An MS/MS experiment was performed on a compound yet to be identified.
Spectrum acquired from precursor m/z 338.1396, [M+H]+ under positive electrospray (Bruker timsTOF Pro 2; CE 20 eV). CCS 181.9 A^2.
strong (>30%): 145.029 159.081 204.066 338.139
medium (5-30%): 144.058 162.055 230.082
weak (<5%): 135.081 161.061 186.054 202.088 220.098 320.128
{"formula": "C20H19NO4", "name": "1-(1-benzofuran-2-carbonyl)-5-(3-methoxyphenyl)pyrrolidin-3-ol", "smiles": "COc1cccc(C2CC(O)CN2C(=O)c2cc3ccccc3o2)c1"}
